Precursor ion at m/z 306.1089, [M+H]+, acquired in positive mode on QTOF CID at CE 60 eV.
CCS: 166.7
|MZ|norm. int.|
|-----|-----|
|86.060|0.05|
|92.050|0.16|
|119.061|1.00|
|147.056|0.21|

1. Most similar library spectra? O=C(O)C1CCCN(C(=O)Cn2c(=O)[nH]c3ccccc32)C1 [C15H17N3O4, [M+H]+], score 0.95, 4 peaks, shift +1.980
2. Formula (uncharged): C14H15N3O5
3. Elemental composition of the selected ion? C14H16N3O5+
4. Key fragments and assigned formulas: 147.056 C8H7N2O+, 119.061 C7H7N2+, 86.060 C4H8NO+
5. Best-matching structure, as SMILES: O=C(O)C1COCCN1C(=O)Cn1c(=O)[nH]c2ccccc21
